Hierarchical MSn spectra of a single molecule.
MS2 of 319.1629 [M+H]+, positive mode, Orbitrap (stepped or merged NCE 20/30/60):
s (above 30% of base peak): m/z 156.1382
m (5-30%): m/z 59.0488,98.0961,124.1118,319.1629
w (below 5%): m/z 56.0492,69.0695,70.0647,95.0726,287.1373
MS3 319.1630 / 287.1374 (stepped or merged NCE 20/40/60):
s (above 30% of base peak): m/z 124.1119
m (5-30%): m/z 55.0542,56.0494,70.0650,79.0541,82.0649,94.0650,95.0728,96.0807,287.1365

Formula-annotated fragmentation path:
C15H22F3N2O2+, minus CH4O gives C14H18F3N2O+
What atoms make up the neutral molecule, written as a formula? C15H21F3N2O2. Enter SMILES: COCCN1CCC(COc2cccc(C(F)(F)F)n2)CC1. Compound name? 2-{[1-(2-methoxyethyl)piperidin-4-yl]methoxy}-6-(trifluoromethyl)pyridine.
